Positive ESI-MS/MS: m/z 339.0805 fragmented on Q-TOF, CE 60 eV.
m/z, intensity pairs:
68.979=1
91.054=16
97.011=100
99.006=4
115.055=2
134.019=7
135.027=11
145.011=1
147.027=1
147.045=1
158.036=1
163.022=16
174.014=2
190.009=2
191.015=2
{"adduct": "[M+H]+", "formula": "C18H14N2O3S", "name": "3-[(3-cyanophenoxy)methyl]-N-[(thiophen-3-yl)methyl]furan-2-carboxamide", "smiles": "O(Cc1ccoc1C(=O)NCc1ccsc1)c1cccc(C#N)c1"}
